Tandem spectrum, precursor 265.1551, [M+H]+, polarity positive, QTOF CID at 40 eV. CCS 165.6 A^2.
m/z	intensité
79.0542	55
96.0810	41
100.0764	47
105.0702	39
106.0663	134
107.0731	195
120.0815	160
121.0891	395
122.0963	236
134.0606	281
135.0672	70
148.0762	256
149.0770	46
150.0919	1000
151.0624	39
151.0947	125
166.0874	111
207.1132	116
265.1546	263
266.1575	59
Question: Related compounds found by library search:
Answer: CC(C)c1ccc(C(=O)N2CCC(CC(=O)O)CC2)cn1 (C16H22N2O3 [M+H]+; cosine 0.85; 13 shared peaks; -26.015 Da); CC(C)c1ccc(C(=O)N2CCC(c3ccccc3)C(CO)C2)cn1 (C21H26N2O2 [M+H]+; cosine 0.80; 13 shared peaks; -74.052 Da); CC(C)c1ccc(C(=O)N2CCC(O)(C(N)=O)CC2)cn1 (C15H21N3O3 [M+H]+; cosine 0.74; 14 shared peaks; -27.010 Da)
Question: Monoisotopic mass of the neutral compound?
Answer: 264.1474
Question: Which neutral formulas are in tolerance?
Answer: C7H20N8OS (-1.0 ppm), C14H20N2O3 (+1.6 ppm), C11H21FN2O4 (-2.7 ppm), C9H21ClN6O (+4.9 ppm), C7H17FN8O2 (+7.5 ppm); 12 CHNOPSFCl formulas within 10 ppm
Question: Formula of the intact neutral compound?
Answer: C14H20N2O3
Question: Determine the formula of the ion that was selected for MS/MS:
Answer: C14H21N2O3+
Question: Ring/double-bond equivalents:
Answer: 6
Question: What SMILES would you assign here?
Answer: C1C(O)CC(CO)N1C(=O)c1ccc(C(C)C)nc1
Question: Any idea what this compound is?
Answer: (3R,5S)-5-(hydroxymethyl)-1-[6-(propan-2-yl)pyridine-3-carbonyl]pyrrolidin-3-ol
